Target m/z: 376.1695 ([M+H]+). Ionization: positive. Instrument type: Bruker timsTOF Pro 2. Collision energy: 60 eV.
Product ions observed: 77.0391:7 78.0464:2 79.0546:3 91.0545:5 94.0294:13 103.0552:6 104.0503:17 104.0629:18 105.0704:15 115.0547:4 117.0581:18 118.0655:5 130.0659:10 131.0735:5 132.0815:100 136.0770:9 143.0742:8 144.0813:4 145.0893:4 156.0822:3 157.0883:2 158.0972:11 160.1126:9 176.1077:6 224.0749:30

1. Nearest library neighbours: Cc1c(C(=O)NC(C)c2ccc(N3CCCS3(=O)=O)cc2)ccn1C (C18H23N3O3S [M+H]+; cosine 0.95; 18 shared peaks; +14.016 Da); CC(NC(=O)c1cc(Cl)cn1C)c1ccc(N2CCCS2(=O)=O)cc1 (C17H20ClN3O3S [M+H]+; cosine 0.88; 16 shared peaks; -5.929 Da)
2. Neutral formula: C19H25N3O3S
3. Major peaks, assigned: 224.0749 C11H14NO2S+, 132.0815 C9H10N+, 104.0629 C8H8+
4. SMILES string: CC(NC(=O)c1cccn1C(C)C)c1ccc(N2CCCS2(=O)=O)cc1
